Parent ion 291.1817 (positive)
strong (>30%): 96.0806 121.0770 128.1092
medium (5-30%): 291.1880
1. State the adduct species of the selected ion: [M+H-H2O]+
2. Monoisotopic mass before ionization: 308.1848
3. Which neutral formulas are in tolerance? C15H24N4O3 (+0.5 ppm), C10H25ClN8O (+3.3 ppm), C9H25N8O2P (+3.8 ppm), C13H21FN8 (-7.6 ppm); 15 CHNOPSFCl formulas within 10 ppm
4. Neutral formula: C15H24N4O3
5. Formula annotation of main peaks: 121.0770 C7H9N2+; 96.0806 C6H10N+
6. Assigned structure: c12[nH]ncc1CCC(NC(=O)N1CCC(O)(COC)CC1)C2
7. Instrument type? Bruker timsTOF Pro 2
8. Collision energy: 20 eV
9. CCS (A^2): 160.9
